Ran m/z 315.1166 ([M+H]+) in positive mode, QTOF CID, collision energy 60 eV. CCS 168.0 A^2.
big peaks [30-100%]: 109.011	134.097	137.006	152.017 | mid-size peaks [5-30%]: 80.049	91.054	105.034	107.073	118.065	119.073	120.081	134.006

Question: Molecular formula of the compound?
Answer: C17H18N2O2S
Question: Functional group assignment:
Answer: amide, thioether, benzene ring
Question: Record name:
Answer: 2-[(carbamoylmethyl)sulfanyl]-N-methyl-N-(3-methylphenyl)benzamide
Question: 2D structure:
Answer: Cc1cccc(N(C)C(=O)c2ccccc2SCC(N)=O)c1
